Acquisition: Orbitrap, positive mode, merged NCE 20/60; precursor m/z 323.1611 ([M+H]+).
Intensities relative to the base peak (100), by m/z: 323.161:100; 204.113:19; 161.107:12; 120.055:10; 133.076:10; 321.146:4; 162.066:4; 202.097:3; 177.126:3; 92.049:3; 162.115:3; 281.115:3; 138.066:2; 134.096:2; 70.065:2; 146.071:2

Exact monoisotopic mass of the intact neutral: 322.1542. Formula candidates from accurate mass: C17H18N6O (-1.2 ppm), C14H27O6P (-2.2 ppm), C14H24F2N2O2S (+3.6 ppm); 18 CHNOPSFCl formulas within 5 ppm. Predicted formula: C17H18N6O. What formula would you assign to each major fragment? 204.113 C11H14N3O+; 162.066 C8H8N3O+; 161.107 C10H13N2+; 133.076 C8H9N2+; 120.055 C6H6N3+. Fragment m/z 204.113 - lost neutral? C6H5N3. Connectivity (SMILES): O=C(NCc1ccnc(N2CCCC2)c1)c1ccc2nccn2n1.
